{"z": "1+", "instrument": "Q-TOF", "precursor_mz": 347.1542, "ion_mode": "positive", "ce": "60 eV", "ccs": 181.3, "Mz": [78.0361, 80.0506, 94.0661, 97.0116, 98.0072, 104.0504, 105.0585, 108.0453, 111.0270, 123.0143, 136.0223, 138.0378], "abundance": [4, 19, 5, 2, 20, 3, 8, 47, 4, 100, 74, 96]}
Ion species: [M+H]+. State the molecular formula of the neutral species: C17H22N4O2S. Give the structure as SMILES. c1ccc(CNC(=O)NC(c2nccs2)C2CC2)c(OC(C)C)n1.
